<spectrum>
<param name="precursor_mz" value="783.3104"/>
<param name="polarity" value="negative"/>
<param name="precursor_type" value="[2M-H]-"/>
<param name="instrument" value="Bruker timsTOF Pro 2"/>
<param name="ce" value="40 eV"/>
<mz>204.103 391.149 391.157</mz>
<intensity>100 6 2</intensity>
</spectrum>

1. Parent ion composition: C40H39N12O6-
2. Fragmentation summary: 204.103 C12H14NO2-
3. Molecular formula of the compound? C20H20N6O3
4. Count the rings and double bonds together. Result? 14
5. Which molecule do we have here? 2-(1-{[2-(1H-1,2,4-triazol-1-yl)pyridin-3-yl]carbamoyl}piperidin-4-yl)benzoic acid
6. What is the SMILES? O=C(O)c1ccccc1C1CCN(C(=O)Nc2cccnc2-n2cncn2)CC1
